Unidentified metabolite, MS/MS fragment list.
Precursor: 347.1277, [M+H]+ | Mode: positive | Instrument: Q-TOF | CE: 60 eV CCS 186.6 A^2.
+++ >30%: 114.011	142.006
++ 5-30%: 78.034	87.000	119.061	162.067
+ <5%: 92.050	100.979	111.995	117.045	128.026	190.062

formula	C17H19ClN4O2
groups	amide; aniline nitrogen; benzene ring; pyrrolidine; aryl chloride
smiles	Cn1cc(Cl)cc1C(=O)Nc1cc(C(N)=O)ccc1N1CCCC1
name	N-[5-carbamoyl-2-(pyrrolidin-1-yl)phenyl]-4-chloro-1-methyl-1H-pyrrole-2-carboxamide
